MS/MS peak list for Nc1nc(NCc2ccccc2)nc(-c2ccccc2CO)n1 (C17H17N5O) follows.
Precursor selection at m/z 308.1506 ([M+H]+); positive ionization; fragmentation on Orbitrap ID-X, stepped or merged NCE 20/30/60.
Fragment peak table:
[65.0384, 3] [91.0540, 100] [116.0494, 5] [133.0760, 12] [158.0713, 6] [290.1401, 48] [308.1507, 4]
